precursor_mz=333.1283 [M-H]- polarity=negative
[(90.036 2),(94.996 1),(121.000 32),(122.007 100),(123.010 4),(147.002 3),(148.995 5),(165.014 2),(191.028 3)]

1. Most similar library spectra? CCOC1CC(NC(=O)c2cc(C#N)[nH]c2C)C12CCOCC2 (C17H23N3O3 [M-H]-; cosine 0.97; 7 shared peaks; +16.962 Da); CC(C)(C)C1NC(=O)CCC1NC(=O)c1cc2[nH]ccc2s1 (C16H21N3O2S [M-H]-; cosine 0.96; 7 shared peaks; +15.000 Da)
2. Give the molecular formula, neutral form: C17H22N2O3S
3. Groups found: amide, thiophene
4. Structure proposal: C12(CCOCC1)C(NC(=O)c1cc3sccc3[nH]1)CC2OCC
5. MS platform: Bruker timsTOF Pro 2
6. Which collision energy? 60 eV
7. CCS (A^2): 187.3
